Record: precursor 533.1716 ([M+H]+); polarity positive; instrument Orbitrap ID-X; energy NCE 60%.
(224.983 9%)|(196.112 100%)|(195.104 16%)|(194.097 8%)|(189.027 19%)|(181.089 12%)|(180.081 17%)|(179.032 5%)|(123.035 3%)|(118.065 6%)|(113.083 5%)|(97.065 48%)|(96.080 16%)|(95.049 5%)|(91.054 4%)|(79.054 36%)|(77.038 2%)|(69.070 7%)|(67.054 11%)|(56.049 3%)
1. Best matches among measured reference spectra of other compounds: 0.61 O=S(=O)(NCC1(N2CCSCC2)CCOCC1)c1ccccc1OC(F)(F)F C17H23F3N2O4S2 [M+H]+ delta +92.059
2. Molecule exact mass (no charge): 532.1644
3. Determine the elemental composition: C27H27F3N2O4S
4. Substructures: alcohol; aniline nitrogen; sulfonamide; benzene ring; trifluoromethyl
5. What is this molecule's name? SMAP-2
6. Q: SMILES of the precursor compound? c1ccc2c(c1)CCc1ccccc1N2C1CCCC(NS(=O)(=O)c2ccc(OC(F)(F)F)cc2)C1O
